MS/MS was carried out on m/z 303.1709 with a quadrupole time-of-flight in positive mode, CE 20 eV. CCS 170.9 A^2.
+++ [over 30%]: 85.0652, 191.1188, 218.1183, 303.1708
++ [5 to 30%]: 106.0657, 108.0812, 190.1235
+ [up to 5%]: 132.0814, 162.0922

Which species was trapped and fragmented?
[M+H]+
Neutral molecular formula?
C17H22N2O3
Key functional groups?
amide, lactam, benzene ring
SMILES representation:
CC1(C(=O)Nc2cccc(CN3CCCC3=O)c2)CCCO1
